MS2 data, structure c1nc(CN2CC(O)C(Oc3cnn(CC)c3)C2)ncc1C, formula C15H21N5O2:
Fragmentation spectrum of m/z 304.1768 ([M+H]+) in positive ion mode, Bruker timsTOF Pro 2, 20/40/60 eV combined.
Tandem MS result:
80.0500 / 10.0 [C5H6N+]
82.0655 / 6.9 [C5H8N+]
95.0613 / 6.0 [C5H7N2+]
107.0612 / 22.5 [C6H7N2+]
108.0689 / 27.0 [C6H8N2+]
136.0878 / 64.5 [C7H10N3+]
147.0882 / 2.8
174.1034 / 14.9 [C10H12N3+]
176.1189 / 31.0 [C10H14N3+]
192.1135 / 5.4 [C10H14N3O+]
210.1237 / 2.3 [C10H16N3O2+]
304.1771 / 100.0 [C15H22N5O2+]
CCS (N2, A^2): 177.0
